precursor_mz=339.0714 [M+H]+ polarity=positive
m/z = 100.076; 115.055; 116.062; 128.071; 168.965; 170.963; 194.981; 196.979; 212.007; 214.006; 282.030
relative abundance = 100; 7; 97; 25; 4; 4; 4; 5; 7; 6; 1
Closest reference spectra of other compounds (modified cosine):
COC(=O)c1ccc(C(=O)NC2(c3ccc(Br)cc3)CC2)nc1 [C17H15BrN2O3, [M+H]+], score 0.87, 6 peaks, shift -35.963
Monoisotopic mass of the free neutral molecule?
338.0630
Which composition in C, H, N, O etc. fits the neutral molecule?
C15H19BrN2O2
For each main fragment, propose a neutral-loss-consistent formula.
128.071 C6H10NO2+, 116.062 C9H8+, 100.076 C5H10NO+
Number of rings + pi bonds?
7
Give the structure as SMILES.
CNC(=O)CCCC(=O)NC1CC1c1ccc(Br)cc1
Instrument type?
Bruker timsTOF Pro 2
Collision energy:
40 eV
CCS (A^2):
181.3
